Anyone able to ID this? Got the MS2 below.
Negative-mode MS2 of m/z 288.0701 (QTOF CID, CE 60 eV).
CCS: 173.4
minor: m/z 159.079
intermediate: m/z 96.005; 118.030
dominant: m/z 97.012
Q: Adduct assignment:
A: [M-H]-
Q: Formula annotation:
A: C15H15NO3S
Q: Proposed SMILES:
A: c1cc(NC(=O)c2ccc(C)s2)ccc1CCC(=O)O
